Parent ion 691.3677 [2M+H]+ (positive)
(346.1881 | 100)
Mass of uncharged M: 345.1801
Formula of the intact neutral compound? C17H23N5O3
Can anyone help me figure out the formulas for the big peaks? 346.1881 C17H24N5O3+
Instrument: Bruker timsTOF Pro 2
Which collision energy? 20 eV
Collision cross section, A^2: 257.3
